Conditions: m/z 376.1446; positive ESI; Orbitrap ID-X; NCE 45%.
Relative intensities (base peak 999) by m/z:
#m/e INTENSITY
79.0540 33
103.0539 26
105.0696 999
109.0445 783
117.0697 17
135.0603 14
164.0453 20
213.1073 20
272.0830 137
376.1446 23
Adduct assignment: [M+H]+
Assigned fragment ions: 272.0830 C14H11FN3O2+, 109.0445 C7H6F+, 105.0696 C8H9+, 79.0540 C6H7+
Loss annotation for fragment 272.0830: C8H8
Any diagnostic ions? 109.0445 = fluorobenzyl
Deduce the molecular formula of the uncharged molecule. C22H18FN3O2
Proposed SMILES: O=c1c2ncccc2n(Cc2ccccc2F)c(=O)n1CCc1ccccc1
